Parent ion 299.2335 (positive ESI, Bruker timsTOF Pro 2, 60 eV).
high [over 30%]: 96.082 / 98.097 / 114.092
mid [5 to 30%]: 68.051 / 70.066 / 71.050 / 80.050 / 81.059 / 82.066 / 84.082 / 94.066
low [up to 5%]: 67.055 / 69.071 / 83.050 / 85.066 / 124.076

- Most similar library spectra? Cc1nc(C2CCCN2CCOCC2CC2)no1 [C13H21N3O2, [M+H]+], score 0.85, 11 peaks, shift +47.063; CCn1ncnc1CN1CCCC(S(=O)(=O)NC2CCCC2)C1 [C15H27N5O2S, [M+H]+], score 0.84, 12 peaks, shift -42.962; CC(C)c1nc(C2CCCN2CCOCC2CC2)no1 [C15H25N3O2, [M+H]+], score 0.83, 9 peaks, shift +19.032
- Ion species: [M+H]+
- Neutral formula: C16H30N2O3
- Loss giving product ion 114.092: C10H19NO2
- Give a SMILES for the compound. CC(C)COC1CCN(CC(=O)NC2CCOCC2)CC1
